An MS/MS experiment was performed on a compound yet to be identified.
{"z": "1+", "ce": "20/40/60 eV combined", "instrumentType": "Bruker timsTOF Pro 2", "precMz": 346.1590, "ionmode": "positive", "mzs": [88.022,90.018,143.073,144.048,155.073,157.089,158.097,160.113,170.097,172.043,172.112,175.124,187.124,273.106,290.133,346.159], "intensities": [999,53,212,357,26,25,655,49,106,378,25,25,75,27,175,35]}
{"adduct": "[M+H]+", "formula": "C18H23N3O2S", "smiles": "CCC(=O)N1CSCC1C(=O)NCCc1c[nH]c2cc(C)ccc12", "name": "N-[2-(6-methyl-1H-indol-3-yl)ethyl]-3-propanoyl-1,3-thiazolidine-4-carboxamide"}
